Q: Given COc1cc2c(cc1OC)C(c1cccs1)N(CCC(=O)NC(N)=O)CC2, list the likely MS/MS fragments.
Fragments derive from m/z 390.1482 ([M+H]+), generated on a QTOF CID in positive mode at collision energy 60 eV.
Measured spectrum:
strong | 97.0113 176.0842
medium | 190.0872 161.0602 176.0713 84.0445 158.0610 173.0840 213.0371 146.0634 160.0760 175.0762
CCS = 194.5
